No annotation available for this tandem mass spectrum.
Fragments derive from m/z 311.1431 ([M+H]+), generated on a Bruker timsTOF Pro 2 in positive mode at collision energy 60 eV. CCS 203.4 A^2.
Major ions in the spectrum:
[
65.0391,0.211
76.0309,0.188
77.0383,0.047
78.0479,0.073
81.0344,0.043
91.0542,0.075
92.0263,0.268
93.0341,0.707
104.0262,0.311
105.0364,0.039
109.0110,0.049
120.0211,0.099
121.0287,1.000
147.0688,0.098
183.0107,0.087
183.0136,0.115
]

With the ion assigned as [M+H]+, the free molecule has mass 311.1431 - 1.0073 = 310.1358.
10 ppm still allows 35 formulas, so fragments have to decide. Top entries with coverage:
C15H20ClFN4 -0.7 ppm, 96%
C13H16F2N6O +1.5 ppm, 95%
C15H22N2O3S +2.3 ppm, 100%
C10H20F2N6OS -9.4 ppm, 94%
C15H19FN2O4 +9.5 ppm, 95%
Only C15H22N2O3S explains m/z 109.0110, assigning it to C6H5S+; C15H20ClFN4 does not.
Fragment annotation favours C15H22N2O3S, with a +2.3 ppm error and RDBE of 6.
Fragment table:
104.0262 C7H4O+, loss of C8H19N2O2S
93.0341 C6H5O+, loss of C9H18N2O2S
92.0263 C6H4O+, loss of C9H19N2O2S
76.0309 C6H4+, loss of C9H19N2O3S
65.0391 C5H5+, loss of C10H18N2O3S
Proposed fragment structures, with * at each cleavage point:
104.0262 *C(=O)c1ccc(*)cc1
76.0309 *c1ccc(*)cc1
The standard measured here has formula C15H22N2O3S and structure CCC1CN(C)CCN1C(=O)c1ccc(S(C)(=O)=O)cc1.
